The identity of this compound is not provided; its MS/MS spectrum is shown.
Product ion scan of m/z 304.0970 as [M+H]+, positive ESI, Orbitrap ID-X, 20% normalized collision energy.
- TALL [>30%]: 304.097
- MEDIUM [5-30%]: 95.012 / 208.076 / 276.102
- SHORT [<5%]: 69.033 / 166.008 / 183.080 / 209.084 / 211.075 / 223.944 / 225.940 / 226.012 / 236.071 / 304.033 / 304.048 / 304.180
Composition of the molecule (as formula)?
C19H13NO3
Give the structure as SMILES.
O=C(Nc1ccc(-c2cc3ccccc3o2)cc1)c1ccco1
